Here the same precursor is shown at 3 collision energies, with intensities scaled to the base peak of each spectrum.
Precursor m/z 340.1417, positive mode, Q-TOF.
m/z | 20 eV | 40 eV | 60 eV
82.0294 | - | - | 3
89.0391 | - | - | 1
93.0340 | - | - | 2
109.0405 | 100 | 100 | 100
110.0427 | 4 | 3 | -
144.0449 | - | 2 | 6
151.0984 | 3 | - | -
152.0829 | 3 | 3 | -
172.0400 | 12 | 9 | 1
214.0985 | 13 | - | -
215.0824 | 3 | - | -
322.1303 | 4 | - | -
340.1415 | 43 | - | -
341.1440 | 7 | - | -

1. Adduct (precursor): [M+H]+
2. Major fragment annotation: 214.0985 C12H12N3O+, 172.0400 C10H6NO2+, 109.0405 C5H5N2O+
3. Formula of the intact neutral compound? C17H17N5O3
4. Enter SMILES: Cn1cc(C(=O)N2CCNC(=O)C2Cc2nc3ccccc3o2)cn1
